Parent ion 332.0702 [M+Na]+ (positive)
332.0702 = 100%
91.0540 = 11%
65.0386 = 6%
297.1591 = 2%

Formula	C15H13F2NO4
Groups	ester, benzene ring, pyridine, aryl fluoride
Smiles	CCOC(=O)c1cn2c3c(c(F)c(F)cc3c1=O)OCC2C
Instrument	Orbitrap ID-X, MSn scans merged into one pseudo-MS2
Collision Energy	NCE 20/40/45/60 merged
